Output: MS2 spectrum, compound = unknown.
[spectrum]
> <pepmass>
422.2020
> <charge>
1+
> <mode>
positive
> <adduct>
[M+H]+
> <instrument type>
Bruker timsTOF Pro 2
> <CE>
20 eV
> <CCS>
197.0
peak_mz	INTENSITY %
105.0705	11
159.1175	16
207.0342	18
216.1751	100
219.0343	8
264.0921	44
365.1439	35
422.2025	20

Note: [M+H]+ assumed; M = 422.2020 - 1.0073 = 421.1947 Da.
With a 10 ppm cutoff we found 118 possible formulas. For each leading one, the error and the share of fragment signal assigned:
C18H22F3N9 -0.7 ppm, 100%
C20H25F6N3 -1.3 ppm, 100%
C28H24FN3 -1.7 ppm, 100%
C23H27N5OS +2.6 ppm, 100%
C19H27N5O6 -3.3 ppm, 100%
No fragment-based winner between C23H27N5OS and C18H22F3N9; C23H27N5OS is assigned (+2.6 ppm, RDBE 13).
The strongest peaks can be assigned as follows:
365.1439 C20H21N4OS+, loss of C3H7N
264.0921 C11H14N5OS+, loss of C12H14
219.0343 C9H7N4OS+, loss of C14H21N
216.1751 C15H22N+, loss of C8H6N4OS
207.0342 C8H7N4OS+, loss of C15H21N
159.1175 C12H15+, loss of C11H13N5OS
105.0705 C8H9+, loss of C15H19N5OS
Possible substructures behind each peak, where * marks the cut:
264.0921 *N(CC)Cc1nnc2n(C)c(=O)c3sccc3n12
219.0343 *Cc1nnc2n(C)c(=O)c3sccc3n12
216.1751 *CN(CC)C(Cc1ccc(C)cc1)C1CC1
207.0342 *c1nnc2n(C)c(=O)c3sccc3n12
Note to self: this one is n12c(CN(CC)C(Cc3ccc(C)cc3)C3CC3)nnc1n(C)c(=O)c1sccc12, C23H27N5OS.
